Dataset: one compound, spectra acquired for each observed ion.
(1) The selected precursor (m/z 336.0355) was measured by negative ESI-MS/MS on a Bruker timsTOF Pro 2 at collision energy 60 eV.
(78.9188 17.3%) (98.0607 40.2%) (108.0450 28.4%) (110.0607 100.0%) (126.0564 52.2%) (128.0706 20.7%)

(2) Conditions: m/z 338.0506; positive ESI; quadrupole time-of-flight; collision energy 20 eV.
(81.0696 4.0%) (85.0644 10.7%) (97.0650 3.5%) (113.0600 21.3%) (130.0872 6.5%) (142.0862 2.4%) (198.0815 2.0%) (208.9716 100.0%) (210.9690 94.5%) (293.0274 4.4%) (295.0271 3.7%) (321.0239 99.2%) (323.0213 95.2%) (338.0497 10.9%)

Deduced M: 337.0428 from 336.0355 as [M-H]-; 337.0433 from 338.0506 as [M+H]+.
Formula: C14H16BrN3O2
Fragments: from the [M-H]- precursor, 128.0706 C6H10NO2-; 126.0564 C6H8NO2-; 110.0607 C6H8NO-; 108.0450 C6H6NO-; 98.0607 C5H8NO-
Smiles: N(CC1(C(N)=O)CCOCC1)c1ccc(Br)cc1C#N
